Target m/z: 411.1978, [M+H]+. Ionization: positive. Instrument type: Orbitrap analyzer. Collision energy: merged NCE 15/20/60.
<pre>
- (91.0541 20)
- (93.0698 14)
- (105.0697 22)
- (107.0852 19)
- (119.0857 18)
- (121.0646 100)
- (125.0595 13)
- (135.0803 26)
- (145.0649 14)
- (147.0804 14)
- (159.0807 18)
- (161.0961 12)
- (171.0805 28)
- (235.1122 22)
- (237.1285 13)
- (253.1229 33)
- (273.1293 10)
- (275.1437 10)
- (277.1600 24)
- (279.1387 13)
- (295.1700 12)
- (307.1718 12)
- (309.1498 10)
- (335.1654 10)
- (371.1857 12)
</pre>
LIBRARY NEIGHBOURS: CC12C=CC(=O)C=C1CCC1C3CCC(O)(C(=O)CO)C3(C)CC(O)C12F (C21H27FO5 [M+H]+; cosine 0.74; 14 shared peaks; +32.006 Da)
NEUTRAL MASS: 410.1905
FORMULA: C22H28F2O5
FRAGMENTS: 277.1600 C17H22FO2+, 253.1229 C14H18FO3+, 159.0807 C11H11O+, 135.0803 C9H11O+, 121.0646 C8H9O+, 107.0852 C8H11+, 105.0697 C8H9+, 91.0541 C7H7+
SMILES: CC1CC2C3CC(F)C4=CC(=O)C=CC4(C)C3(F)C(O)CC2(C)C1(O)C(=O)CO
